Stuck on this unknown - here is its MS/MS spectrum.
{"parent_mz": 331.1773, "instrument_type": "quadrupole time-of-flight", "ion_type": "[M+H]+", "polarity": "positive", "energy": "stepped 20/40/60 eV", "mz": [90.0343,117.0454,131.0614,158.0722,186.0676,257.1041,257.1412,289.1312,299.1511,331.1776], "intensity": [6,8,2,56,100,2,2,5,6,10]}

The [M+H]+ assignment implies a neutral mass of 331.1773 - 1.0073 = 330.1700 Da.
Searched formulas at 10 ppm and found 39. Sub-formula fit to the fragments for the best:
C17H22N4O3 +2.5 ppm, 100%
C17H22F4N2 -5.7 ppm, 93%
C14H23F5N2O -9.2 ppm, 84%
Note: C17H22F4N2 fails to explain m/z 299.1511, but C17H22N4O3 accounts for it as C16H19N4O2+.
C17H22N4O3 was retained as the molecular formula: +2.5 ppm, RDBE 9, best fragment agreement.
Going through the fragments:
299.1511 C16H19N4O2+, loss of methanol (CH4O)
289.1312 C14H17N4O3+, loss of propene (C3H6)
186.0676 C10H8N3O+, loss of C7H15NO2
158.0722 C9H8N3+, loss of C8H15NO3
This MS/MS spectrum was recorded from COC(=O)CCN(C(=O)c1cccc(-c2n[nH]c(C)n2)c1)C(C)C, which has the formula C17H22N4O3.
